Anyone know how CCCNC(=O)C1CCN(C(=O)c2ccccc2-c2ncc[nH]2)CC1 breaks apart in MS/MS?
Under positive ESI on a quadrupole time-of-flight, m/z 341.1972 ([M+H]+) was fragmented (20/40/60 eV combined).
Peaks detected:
84.081 (9)
94.066 (2)
102.034 (3)
112.076 (36)
116.050 (6)
142.053 (2)
143.061 (11)
171.056 (100)
171.150 (80)
341.198 (7)
CCS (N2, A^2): 179.7
